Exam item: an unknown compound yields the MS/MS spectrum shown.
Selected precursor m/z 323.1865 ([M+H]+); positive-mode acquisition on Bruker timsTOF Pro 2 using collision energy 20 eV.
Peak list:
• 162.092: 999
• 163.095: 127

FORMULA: C19H22N4O
SMILES: CCN(C)c1ccc(C(=O)N(CCC#N)Cc2ccccn2)cc1
